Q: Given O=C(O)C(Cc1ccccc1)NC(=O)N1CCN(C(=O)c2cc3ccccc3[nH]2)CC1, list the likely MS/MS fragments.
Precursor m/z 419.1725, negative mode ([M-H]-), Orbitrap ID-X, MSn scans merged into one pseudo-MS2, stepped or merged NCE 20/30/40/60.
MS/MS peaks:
   Product m/z      intensity     assignment
        41.998             32           CNO-
        91.055             21          C7H7-
       103.055             22          C8H7-
       115.042              3         C8H5N-
       116.050             13         C8H6N-
       147.044             35        C9H7O2-
       190.050            100
       228.113             23     C13H14N3O-
       419.170              2    C23H23N4O4-
